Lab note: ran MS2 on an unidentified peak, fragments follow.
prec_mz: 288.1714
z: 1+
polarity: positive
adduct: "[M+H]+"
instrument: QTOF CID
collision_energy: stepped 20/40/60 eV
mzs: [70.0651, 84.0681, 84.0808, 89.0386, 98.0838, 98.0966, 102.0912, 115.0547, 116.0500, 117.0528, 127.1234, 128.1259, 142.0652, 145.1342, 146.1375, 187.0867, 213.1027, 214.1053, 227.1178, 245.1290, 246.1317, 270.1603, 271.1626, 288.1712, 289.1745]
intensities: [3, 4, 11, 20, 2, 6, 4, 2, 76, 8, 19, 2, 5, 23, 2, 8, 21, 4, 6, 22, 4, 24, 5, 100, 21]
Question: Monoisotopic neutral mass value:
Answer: 287.1634
Question: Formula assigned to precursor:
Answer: C16H22N3O2+
Question: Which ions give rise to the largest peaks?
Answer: 270.1603 C16H20N3O+, 245.1290 C14H17N2O2+, 213.1027 C13H13N2O+, 145.1342 C7H17N2O+, 116.0500 C8H6N+
Question: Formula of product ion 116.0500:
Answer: C8H6N+
Question: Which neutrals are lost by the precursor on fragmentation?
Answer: H2O (water) to 270.1603
Question: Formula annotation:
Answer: C16H21N3O2
Question: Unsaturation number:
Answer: 8
Question: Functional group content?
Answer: amide, alcohol, tertiary amine, nitrile, benzene ring, piperazine
Question: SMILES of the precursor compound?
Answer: CC(O)CN1CCN(C(=O)Cc2ccc(C#N)cc2)CC1
